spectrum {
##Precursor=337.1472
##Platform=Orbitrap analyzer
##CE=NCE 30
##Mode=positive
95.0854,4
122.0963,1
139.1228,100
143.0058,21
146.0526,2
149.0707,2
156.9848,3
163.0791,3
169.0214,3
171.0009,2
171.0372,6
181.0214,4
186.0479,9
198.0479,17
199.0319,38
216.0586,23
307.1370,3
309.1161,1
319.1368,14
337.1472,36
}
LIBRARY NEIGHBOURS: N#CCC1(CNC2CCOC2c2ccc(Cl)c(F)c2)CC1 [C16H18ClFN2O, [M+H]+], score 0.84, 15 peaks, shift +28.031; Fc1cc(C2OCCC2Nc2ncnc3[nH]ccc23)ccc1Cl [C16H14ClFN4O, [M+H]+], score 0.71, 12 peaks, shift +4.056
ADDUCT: [M+H]+
FORMULA: C18H22ClFN2O
FRAGMENTS: 216.0586 C10H12ClFNO+; 199.0319 C10H9ClFO+; 139.1228 C8H15N2+
GROUPS: secondary amine; nitrile; benzene ring; aryl fluoride; aryl chloride
SMILES: c1(F)cc(C2OCCC2NC2CCC(C)(C#N)CC2)ccc1Cl
